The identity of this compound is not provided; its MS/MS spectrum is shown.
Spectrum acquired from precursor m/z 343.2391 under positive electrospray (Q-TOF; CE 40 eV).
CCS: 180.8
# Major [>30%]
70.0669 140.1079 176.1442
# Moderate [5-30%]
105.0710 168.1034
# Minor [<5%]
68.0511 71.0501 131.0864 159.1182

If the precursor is [M+H]+, then M = 343.2391 - 1.0073 = 342.2318 Da.
Accurate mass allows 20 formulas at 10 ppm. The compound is C21H30N2O2 (+3.2 ppm, 8 rings plus double bonds).
Consistent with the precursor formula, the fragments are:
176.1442 C12H18N+, loss of C9H13NO2
168.1034 C9H14NO2+, loss of C12H17N
159.1182 C12H15+, loss of C9H16N2O2
140.1079 C8H14NO+, loss of C13H17NO
105.0710 C8H9+, loss of C13H22N2O2
70.0669 C4H8N+, loss of C17H23NO2; pyrrolinium (proline/pyrrolidine immonium)
Give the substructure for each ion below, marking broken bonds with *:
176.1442 *N1CCCC1Cc1ccc(C)cc1
168.1034 *C(=O)C1CCCN1C(=O)CCC
159.1182 *CCCC(*)Cc1ccc(C)cc1
140.1079 *C1CCCN1C(=O)CCC
Match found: C21H30N2O2 / CCCC(=O)N1CCCC1C(=O)N1CCCC1Cc1ccc(C)cc1
